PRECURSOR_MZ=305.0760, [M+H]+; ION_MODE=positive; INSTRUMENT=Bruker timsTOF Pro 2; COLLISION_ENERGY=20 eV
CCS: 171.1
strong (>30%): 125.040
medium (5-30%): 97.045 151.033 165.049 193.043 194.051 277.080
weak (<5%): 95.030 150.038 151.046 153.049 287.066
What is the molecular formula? C15H13FN2O2S
Structure, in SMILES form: Cc1sc(NC(=O)COc2ccc(F)cc2)c(C#N)c1C
